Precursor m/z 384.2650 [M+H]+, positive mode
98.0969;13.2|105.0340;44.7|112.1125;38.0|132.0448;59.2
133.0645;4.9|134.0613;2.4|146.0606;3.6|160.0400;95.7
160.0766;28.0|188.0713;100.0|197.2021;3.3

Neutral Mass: 383.2573
Candidate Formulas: C23H33N3O2 (+1.2 ppm), C20H34FN3O3 (-1.8 ppm), C15H38ClN7S (-5.4 ppm), C18H39FNO4P (-6.1 ppm); 32 CHNOPSFCl formulas within 10 ppm
Formula: C23H33N3O2
Smiles: CCOc1ccc2cc(C(=O)N3CCCC(CN4CCCCCC4)C3)[nH]c2c1
Instrument: Bruker timsTOF Pro 2
Collision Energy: 60 eV
Ccs: 200.7
